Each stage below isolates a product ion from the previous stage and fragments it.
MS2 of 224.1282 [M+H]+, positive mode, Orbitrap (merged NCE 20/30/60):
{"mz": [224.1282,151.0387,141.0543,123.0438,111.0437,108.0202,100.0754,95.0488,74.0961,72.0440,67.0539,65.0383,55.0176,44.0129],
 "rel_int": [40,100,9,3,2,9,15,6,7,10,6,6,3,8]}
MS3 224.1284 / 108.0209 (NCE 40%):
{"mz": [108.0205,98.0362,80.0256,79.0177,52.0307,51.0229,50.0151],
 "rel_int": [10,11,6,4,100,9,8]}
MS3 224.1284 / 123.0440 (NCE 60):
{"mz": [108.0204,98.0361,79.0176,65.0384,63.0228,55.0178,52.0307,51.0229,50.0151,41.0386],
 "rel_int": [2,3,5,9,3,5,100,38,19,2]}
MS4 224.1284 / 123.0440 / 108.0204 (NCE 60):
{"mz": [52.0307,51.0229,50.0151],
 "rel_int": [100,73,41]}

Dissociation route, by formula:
C12H18NO3+, minus C6H14NO gives C6H4O2+
C12H18NO3+, minus C5H11NO gives C7H7O2+, minus CH3 gives C6H4O2+
Molecular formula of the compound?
C12H17NO3
What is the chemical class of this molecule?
Phenols / Methoxyphenols
Structure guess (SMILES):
CCN(CC)C(=O)c1ccc(O)c(OC)c1
What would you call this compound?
Ethamivan
